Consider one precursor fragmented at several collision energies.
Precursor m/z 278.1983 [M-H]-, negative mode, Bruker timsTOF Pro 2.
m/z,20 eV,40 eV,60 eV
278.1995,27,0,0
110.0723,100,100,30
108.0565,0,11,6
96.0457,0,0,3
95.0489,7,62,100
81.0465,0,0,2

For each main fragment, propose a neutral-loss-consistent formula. 110.0723 C5H8N3-; 108.0565 C5H6N3-
Give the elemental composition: C14H25N5O
Compound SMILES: CCC(CNC(=O)Nc1cc(C)nn1C)N1CCCC1
